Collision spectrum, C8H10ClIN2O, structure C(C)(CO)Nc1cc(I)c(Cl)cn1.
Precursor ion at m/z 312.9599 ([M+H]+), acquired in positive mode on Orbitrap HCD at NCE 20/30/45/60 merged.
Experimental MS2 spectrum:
- Dominant, > 30 %: 128.013, 254.918 [C5H5ClIN2+], 294.949 [C8H9ClIN2+], 312.960 [C8H11ClIN2O+]
- Intermediate, 5–30 %: 168.045 [C8H9ClN2+]
- Minor, ≤ 5 %: 59.049 [C3H7O+], 93.045 [C5H5N2+], 101.002, 153.021 [C7H6ClN2+], 167.037 [C8H8ClN2+]
